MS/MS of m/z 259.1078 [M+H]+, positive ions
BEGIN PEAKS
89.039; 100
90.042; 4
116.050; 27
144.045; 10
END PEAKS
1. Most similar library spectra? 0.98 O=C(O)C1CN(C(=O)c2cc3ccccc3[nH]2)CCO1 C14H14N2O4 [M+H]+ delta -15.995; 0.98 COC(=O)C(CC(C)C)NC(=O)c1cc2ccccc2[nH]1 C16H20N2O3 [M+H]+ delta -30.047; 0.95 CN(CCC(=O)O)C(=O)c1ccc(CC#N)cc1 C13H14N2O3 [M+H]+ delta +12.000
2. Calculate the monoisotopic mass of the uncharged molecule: 258.1004
3. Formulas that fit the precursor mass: C14H14N2O3 (+0.3 ppm), C7H14N8OS (-2.3 ppm), C12H19O4P (-6.1 ppm), C12H11FN6 (-9.3 ppm); 25 CHNOPSFCl formulas within 10 ppm
4. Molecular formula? C14H14N2O3
5. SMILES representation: O=C(NC1(C(=O)O)CCC1)c1cc2ccccc2[nH]1
6. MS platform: Bruker timsTOF Pro 2
7. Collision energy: 60 eV
8. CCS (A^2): 159.3
